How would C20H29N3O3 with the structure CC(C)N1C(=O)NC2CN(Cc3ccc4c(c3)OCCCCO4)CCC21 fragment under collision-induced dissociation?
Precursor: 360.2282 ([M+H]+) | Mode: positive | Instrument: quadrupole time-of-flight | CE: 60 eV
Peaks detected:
**Abundant [> 30 %]** 123.0446; 135.0445
**Less abundant [5–30 %]** 77.0393; 105.0343
**Low abundance [≤ 5 %]** 79.0553; 177.0922
